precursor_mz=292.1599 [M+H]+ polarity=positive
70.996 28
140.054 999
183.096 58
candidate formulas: C14H21N5S (+2.9 ppm), C6H17F4N9 (-5.8 ppm), C6H20ClF2N9 (+9.6 ppm); 15 CHNOPSFCl formulas within 10 ppm
formula: C14H21N5S
precursor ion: C14H22N5S+
groups: tertiary amine, thiazole
name: methyl({[2-(propan-2-yl)-1,3-thiazol-4-yl]methyl})({5H,6H,7H-pyrrolo[2,1-c][1,2,4]triazol-3-yl}methyl)amine
smiles: CC(C)c1nc(CN(C)Cc2nnc3n2CCC3)cs1
instrument: Bruker timsTOF Pro 2
collision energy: 40 eV
ccs: 167.9
